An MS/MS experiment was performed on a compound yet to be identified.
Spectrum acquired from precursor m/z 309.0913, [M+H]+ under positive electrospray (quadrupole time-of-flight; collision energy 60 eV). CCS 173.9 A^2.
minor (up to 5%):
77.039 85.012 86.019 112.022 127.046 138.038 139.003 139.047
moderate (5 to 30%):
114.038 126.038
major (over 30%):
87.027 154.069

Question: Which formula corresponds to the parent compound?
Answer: C14H16N2O4S
Question: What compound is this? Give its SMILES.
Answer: Cc1nc(C(C)(C)NC(=O)c2cc(C(=O)O)co2)sc1C
